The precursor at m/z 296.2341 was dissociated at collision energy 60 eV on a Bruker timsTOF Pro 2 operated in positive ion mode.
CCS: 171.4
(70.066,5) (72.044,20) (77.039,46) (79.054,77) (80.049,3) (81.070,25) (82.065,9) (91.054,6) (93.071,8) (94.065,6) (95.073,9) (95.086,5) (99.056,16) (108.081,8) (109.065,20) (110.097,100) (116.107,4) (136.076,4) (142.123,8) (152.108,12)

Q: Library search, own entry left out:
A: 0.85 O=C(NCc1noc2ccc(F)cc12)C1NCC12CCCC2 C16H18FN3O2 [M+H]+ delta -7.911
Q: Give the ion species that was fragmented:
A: [M+H]+
Q: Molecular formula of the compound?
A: C16H29N3O2
Q: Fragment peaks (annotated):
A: 110.097 C7H12N+; 81.070 C6H9+; 79.054 C6H7+; 77.039 C6H5+; 72.044 C3H6NO+
Q: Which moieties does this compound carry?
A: amide, secondary amine, tertiary amine, morpholine
Q: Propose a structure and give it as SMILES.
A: CC1(C)CN(CCNC(=O)C2NCC23CCCC3)CCO1
